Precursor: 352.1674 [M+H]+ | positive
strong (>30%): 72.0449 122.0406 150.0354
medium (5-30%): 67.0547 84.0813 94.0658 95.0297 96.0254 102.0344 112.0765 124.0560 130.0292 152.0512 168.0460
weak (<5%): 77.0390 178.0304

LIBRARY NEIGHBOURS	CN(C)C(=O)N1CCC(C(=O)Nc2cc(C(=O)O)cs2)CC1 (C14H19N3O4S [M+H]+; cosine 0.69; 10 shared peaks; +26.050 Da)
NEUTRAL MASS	351.1594
FORMULA	C17H22FN3O4
DIAGNOSTIC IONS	84.0813 = tetrahydropyridinium (piperidine type); 77.0390 = phenyl
RDBE	8
SMILES	Cc1cc(F)c(NC(=O)C2CCN(C(=O)N(C)C)CC2)cc1C(=O)O
INSTRUMENT	Bruker timsTOF Pro 2
COLLISION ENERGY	60 eV
CCS	183.7
